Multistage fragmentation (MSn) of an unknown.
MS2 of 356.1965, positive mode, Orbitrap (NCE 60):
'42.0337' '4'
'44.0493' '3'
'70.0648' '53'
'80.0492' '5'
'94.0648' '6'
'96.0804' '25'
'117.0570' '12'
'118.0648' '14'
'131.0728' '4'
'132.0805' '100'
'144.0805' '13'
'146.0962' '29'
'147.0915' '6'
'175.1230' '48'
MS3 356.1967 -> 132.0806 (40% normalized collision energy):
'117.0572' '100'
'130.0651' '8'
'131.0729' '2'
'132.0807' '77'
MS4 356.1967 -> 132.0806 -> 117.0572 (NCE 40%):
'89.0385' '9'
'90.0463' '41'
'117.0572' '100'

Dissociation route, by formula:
C20H26N3O3+ -(C11H16N2O3)-> C9H10N+ -(CH3)-> C8H7N+
{"adduct": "[M+H]+", "formula": "C20H25N3O3", "smiles": "COc1ccc(NC(=O)CN2CCC(c3ccccn3)CC2)cc1OC"}
